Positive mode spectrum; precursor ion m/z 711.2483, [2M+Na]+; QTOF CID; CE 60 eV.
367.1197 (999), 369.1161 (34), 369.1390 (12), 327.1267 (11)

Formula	C19H21ClN2O2
Name	2-{1-[2-chloro-5-(pyridin-2-yl)benzoyl]piperidin-2-yl}ethan-1-ol
Smiles	C1CCCN(C(=O)c2cc(-c3ccccn3)ccc2Cl)C1CCO
